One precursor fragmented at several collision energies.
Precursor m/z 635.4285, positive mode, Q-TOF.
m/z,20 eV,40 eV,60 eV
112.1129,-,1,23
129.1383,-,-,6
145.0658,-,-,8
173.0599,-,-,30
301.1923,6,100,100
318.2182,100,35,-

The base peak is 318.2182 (C18H28N3O2+) when the collision energy is low and 301.1923 (C18H25N2O2+) when it is high.
1. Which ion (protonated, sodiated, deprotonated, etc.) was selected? [2M+H]+
2. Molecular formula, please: C18H27N3O2
3. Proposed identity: 1-amino-4-methoxy-N-[2-(piperidin-4-yl)ethyl]-2,3-dihydro-1H-indene-1-carboxamide
4. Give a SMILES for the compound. O=C(NCCC1CCNCC1)C1(N)CCc2c(OC)cccc21
